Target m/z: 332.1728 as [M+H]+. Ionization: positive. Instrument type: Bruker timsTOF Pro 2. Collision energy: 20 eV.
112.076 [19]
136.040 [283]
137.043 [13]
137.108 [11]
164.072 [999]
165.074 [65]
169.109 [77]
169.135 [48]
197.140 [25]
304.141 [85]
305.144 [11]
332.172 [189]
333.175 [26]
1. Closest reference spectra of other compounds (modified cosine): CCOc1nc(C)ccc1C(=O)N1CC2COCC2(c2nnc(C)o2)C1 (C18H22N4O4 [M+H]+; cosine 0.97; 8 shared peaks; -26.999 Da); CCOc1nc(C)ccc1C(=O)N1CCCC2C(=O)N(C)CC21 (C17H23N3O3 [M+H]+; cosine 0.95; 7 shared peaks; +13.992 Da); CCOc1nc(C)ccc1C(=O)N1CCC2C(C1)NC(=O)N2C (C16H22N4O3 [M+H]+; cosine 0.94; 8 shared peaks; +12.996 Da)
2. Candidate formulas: C10H27Cl2N7O (+0.3 ppm), C16H21N5O3 (+3.3 ppm), C11H22ClN9O (+5.9 ppm); 35 CHNOPSFCl formulas within 10 ppm
3. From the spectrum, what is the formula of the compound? C16H21N5O3
4. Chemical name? 2-ethoxy-3-[(3S,4S)-3-methoxy-4-(1H-1,2,3-triazol-4-yl)pyrrolidine-1-carbonyl]-6-methylpyridine
5. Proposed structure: CCOc1nc(C)ccc1C(=O)N1CC(OC)C(c2c[nH]nn2)C1
